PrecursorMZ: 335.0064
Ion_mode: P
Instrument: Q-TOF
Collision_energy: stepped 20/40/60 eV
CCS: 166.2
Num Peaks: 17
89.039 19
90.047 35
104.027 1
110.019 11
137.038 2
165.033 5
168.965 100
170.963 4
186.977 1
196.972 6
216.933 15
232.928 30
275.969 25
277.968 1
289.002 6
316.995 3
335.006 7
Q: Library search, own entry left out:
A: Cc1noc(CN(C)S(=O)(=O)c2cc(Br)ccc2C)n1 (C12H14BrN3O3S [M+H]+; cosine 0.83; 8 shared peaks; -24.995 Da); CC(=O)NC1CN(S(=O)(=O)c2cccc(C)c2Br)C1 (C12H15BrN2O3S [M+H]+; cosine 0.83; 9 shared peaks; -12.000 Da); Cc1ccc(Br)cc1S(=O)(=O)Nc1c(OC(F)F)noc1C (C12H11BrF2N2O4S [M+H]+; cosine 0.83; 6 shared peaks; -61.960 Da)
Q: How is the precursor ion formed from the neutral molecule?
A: [M+H]+
Q: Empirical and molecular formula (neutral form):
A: C11H15BrN2O3S
Q: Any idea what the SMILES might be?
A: S(=O)(=O)(NC(C)C(=O)NC)c1ccc(Br)cc1C
Q: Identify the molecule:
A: (2R)-2-(4-bromo-2-methylbenzenesulfonamido)-N-methylpropanamide
